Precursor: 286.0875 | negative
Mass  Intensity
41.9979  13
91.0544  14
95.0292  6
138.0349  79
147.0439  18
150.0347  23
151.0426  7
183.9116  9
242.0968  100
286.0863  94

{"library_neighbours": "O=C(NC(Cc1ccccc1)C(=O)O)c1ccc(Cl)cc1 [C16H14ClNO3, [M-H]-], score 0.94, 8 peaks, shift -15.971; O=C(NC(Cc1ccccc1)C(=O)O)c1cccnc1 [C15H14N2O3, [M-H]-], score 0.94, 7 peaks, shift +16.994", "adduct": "[M-H]-", "candidate_formulas": "C19H13NO2 (+0.5 ppm), C11H14F5NO2 (+1.1 ppm), C13H19Cl2N3 (-2.9 ppm), C16H14FNO3 (-3.5 ppm); 20 CHNOPSFCl formulas within 5 ppm", "formula": "C16H14FNO3", "diagnostic_ions": "41.9979 = cyanate", "smiles": "O=C(NC(Cc1ccccc1)C(=O)O)c1ccc(F)cc1", "instrument": "Orbitrap ID-X", "collision_energy": "NCE 20"}
